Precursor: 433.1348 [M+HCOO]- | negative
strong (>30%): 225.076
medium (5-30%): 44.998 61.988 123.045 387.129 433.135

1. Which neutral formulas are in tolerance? C17H24O10 (-0.9 ppm), C14H16N10O4 (+2.6 ppm), C14H16F4N8O (-4.4 ppm); 63 CHNOPSFCl formulas within 5 ppm
2. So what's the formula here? C17H24O10
3. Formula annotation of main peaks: 387.129 C17H23O10-, 225.076 C11H13O5-, 123.045 C7H7O2-, 44.998 CHO2-
4. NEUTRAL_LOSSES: CH2O2 (formic acid from the adduct) to 387.129
5. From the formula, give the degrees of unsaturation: 6
6. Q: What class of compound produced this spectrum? Terpene glycosides
7. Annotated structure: COC(=O)C1=COC(OC2OC(CO)C(O)C(O)C2O)C2C(CO)=CCC12
8. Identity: Geniposide
9. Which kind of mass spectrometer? Orbitrap ID-X
10. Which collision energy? NCE 15
